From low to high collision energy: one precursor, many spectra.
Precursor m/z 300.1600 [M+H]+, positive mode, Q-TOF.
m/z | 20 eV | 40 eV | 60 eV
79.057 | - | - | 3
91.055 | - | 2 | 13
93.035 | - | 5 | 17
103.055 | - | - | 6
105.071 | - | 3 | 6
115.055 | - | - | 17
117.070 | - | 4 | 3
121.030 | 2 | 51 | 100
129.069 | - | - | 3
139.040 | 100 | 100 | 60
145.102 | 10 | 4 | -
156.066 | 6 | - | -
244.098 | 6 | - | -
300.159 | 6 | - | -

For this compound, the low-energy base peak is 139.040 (C7H7O3+) and the high-energy base peak is 121.030 (C7H5O2+).
Main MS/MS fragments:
139.040 C7H7O3+, 121.030 C7H5O2+, 93.035 C6H5O+, 91.055 C7H7+
Formula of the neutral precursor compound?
C18H21NO3
Enter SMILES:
Cc1oc(C(=O)NC2(c3ccccc3)CC2(C)C)cc1CO
